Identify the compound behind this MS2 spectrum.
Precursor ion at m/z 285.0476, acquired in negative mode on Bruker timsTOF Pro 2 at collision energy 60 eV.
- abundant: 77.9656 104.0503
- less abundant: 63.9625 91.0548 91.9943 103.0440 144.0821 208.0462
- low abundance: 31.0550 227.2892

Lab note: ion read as [M-H]-, so M = 285.0476 + 1.0073 = 286.0549 Da.
51 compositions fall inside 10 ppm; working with C12H15ClN2O2S (+2.1 ppm; RDBE 6).
How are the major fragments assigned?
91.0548 C7H7-, loss of C5H7ClN2O2S
77.9656 NO2S-, loss of C12H14ClN
63.9625 O2S-, loss of C12H14ClN2
Product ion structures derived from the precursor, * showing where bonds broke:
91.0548 *c1ccc(C)cc1*
77.9656 *NS(*)(=O)=O
Solution: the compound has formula C12H15ClN2O2S and SMILES CCC(CC#N)NS(=O)(=O)c1ccc(C)cc1Cl.
